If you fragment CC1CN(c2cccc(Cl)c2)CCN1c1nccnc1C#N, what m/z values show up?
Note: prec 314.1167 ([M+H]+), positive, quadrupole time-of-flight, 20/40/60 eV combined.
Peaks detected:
79.030 4%, 93.046 9%, 118.064 6%, 119.073 3%, 120.057 9%, 130.041 3%, 140.027 3%, 147.067 100%, 152.027 3%, 154.043 6%, 161.083 3%, 168.058 9%, 194.074 4%, 314.117 58%
